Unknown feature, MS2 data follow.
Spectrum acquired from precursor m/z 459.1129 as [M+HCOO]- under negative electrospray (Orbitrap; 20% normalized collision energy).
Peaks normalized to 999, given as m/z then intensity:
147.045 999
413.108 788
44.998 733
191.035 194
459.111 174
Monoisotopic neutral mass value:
414.1162
Precursor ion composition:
C19H23O13-
Major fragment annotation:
413.108 C18H21O11-; 191.035 C10H7O4-; 147.045 C9H7O2-; 44.998 CHO2-
State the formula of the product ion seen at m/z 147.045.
C9H7O2-
Best-fit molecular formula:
C18H22O11
Best-matching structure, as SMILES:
CC(=O)OCC1=CC2OC(=O)C3=COC(OC4OC(CO)C(O)C(O)C4O)C1C32
What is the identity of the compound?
Asperuloside
The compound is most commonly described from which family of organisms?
Rubiaceae
